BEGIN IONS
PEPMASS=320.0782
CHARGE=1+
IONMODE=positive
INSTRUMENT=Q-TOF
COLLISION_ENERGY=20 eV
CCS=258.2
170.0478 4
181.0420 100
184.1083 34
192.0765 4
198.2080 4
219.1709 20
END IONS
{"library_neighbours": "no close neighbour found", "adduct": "[M+H]+", "candidate_formulas": "C10H15Cl2N7O (-1.8 ppm), C15H14ClN3O3 (-4.5 ppm), C9H17F3N3O2PS (-6.9 ppm); 65 CHNOPSFCl formulas within 10 ppm", "formula": "C15H14ClN3O3", "smiles": "O=C(NC1CCCOc2cc(Cl)ccc21)c1ccc(=O)[nH]n1"}
